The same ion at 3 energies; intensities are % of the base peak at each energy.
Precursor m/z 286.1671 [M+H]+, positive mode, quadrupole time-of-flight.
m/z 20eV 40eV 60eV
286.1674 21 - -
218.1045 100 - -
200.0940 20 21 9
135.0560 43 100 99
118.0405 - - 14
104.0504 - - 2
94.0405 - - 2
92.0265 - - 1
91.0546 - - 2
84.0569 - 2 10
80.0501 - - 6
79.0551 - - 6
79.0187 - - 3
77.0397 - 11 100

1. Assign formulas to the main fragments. 218.1045 C10H12N5O+, 200.0940 C10H10N5+, 135.0560 C7H7N2O+, 118.0405 C6H4N3+, 84.0569 C3H6N3+
2. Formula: C15H19N5O
3. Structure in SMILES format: O=C(Nc1ccnn1C1CCCC1)c1cc(C2CC2)[nH]n1
